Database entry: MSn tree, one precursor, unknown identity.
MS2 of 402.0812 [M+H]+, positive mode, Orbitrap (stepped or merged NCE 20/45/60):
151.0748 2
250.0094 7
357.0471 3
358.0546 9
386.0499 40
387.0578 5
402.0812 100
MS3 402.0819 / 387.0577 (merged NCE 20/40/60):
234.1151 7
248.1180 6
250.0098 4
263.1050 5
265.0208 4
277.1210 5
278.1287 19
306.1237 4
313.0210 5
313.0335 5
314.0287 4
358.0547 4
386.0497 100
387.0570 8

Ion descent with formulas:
C19H21BrN3O2+, minus CH3 gives C18H18BrN3O2+
1. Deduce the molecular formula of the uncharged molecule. C19H20BrN3O2
2. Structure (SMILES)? COc1ccc(Nc2cc(C)nc3c(C)cc(Br)c(N)c23)cc1OC
